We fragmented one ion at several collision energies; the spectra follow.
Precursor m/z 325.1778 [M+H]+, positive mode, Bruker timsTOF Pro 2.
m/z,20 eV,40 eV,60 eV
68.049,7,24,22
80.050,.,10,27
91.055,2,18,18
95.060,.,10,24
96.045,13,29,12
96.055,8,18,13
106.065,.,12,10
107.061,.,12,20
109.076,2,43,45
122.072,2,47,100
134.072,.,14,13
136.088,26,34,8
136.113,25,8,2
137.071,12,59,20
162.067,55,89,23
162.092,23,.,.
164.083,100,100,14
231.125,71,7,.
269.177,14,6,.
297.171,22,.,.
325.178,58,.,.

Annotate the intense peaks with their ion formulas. 231.125 C12H15N4O+, 162.092 C10H12NO+, 162.067 C8H8N3O+, 136.113 C9H14N+, 106.065 C7H8N+, 96.045 C5H6NO+, 91.055 C7H7+, 80.050 C5H6N+. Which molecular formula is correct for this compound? C17H20N6O. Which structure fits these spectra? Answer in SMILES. Cc1c(C(=O)N2CC3C4C=CC(C4)C3C2)nnn1-c1cnn(C)c1.
